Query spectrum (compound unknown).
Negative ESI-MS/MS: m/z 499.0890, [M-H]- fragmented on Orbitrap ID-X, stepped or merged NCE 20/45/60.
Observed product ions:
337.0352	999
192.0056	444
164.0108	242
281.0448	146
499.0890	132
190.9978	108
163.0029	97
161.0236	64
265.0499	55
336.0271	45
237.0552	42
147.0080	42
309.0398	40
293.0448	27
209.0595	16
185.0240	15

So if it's [M-H]-, the molecule itself is 499.0890 + 1.0073 = 500.0963 Da.
My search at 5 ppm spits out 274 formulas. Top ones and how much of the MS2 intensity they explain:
C25H24O7S2 -0.1 ppm, 100%
C17H20N6O10S +0.2 ppm, 100%
C20H17ClN8O6 +0.6 ppm, 100%
C24H20O12 +1.6 ppm, 100%
Rather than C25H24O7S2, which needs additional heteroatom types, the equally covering C24H20O12 is selected (+1.6 ppm, RDBE 15).
Fragment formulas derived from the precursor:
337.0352 C18H9O7-, loss of an anhydrohexose (C6H10O5)
192.0056 C9H4O5-, loss of C15H15O7
190.9978 C9H3O5-, loss of C15H16O7
164.0108 C8H4O4-, loss of C16H15O8
163.0029 C8H3O4-, loss of C16H16O8
Confirmed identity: demethyldaphnoretin-7-O-glucoside, C24H20O12, O=c1ccc2ccc(Oc3cc4cc(O)c(OC5OC(CO)C(O)C(O)C5O)cc4oc3=O)cc2o1
NP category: Shikimates and Phenylpropanoids > Coumarins > Simple coumarins
